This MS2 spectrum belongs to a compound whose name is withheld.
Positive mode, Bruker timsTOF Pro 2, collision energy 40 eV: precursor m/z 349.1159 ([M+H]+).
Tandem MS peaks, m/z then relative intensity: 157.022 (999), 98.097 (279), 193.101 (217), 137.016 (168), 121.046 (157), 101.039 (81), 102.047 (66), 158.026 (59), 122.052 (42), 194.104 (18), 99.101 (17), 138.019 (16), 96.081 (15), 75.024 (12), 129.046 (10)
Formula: C15H22ClFN2O2S
Groups: tertiary amine, sulfonamide, benzene ring, piperidine, aryl fluoride, aryl chloride
Smiles: CC(c1ccc(F)c(Cl)c1)N1CCC(CNS(C)(=O)=O)CC1
Name: N-({1-[1-(3-chloro-4-fluorophenyl)ethyl]piperidin-4-yl}methyl)methanesulfonamide
